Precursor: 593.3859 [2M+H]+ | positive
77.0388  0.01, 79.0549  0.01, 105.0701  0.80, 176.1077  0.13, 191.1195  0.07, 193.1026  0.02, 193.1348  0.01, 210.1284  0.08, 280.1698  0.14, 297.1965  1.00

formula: C19H24N2O
fragments: 297.1965 C19H25N2O+, 280.1698 C19H22NO+, 210.1284 C15H16N+, 176.1077 C11H14NO+, 105.0701 C8H9+
groups: amide, secondary amine, benzene ring
smiles: CCCC(=O)Nc1cccc(CNCc2ccc(C)cc2)c1
instrument: Bruker timsTOF Pro 2
collision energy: stepped 20/40/60 eV
ccs: 242.3
